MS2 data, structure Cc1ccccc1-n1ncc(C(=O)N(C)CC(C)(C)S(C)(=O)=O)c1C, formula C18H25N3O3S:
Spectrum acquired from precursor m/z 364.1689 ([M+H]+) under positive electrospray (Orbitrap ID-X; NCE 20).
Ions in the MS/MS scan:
112.0756,5 [C6H10NO+]|130.0862,7|192.0689,9 [C7H14NO3S+]|199.0865,100 [C12H11N2O+]|364.1688,17 [C18H26N3O3S+]
